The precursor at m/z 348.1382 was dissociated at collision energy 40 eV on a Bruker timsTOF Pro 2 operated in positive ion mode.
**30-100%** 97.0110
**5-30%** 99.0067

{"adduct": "[M+H]+", "neutral_mass": "347.1304", "formula": "C17H21N3O3S", "smiles": "CNC(=O)NC(=O)CN(C)Cc1ccc(OCc2cccs2)cc1"}
